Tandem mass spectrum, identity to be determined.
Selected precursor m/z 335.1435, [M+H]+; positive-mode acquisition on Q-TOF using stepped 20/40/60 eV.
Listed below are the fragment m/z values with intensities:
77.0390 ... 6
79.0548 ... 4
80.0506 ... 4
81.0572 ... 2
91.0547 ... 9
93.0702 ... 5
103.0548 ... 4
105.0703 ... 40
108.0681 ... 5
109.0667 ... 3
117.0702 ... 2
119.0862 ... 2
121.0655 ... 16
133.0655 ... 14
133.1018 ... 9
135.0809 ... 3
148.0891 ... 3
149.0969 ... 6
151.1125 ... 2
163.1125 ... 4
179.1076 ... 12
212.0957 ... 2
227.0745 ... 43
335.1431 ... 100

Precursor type [M+H]+; M(neutral) = 335.1435 - 1.0073 = 334.1362 Da.
Of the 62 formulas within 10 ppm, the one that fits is C17H22N2O3S (+3.3 ppm, RDBE 8).
Product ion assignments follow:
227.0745 C11H15O3S+, loss of C6H8N2
133.1018 C10H13+, loss of C7H10N2O3S
121.0655 C8H9O+, loss of C9H14N2O2S
105.0703 C8H9+, loss of C9H14N2O3S
91.0547 C7H7+, loss of C10H16N2O3S; benzyl/tropylium
For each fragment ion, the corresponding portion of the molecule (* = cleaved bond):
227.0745 *S(=O)(=O)c1cc(C(C)C)c(C)cc1OC
133.1018 *c1cc(C)c(C(C)C)cc1*
121.0655 *c1cc(*)c(OC)cc1C
These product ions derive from COc1cc(C)c(C(C)C)cc1S(=O)(=O)Nc1cc(C)ccn1, molecular formula C17H22N2O3S.
